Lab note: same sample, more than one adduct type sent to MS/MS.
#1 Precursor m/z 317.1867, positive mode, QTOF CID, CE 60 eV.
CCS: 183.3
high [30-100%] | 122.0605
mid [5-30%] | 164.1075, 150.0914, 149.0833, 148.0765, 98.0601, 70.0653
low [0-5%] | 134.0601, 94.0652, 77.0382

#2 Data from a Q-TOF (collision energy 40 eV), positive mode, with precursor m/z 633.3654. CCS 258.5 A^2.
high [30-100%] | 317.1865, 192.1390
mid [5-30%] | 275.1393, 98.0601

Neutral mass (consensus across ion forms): 316.1794 from 317.1867 as [M+H]+; 316.1791 from 633.3654 as [2M+H]+
formula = C18H24N2O3
fragments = from the [M+H]+ precursor, 150.0914 C9H12NO+, 149.0833 C9H11NO+, 148.0765 C9H10NO+, 122.0605 C7H8NO+, 98.0601 C5H8NO+
smiles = C1(=O)CCCC(C(=O)N2CCCc3cc(OC(C)C)ccc32)N1
